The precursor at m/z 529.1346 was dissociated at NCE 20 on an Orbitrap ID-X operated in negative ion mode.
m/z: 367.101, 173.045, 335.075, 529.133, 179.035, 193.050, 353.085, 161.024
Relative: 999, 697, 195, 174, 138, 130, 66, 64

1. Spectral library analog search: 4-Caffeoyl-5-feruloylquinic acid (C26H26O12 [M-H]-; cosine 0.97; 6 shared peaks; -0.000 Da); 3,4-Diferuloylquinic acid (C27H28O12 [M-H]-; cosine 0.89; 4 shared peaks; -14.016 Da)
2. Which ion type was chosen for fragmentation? [M-H]-
3. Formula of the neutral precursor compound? C26H26O12
4. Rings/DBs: 14
5. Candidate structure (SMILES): COc1ccc(C=CC(=O)OC2C(O)CC(O)(C(=O)O)CC2OC(=O)C=Cc2ccc(O)c(O)c2)cc1O
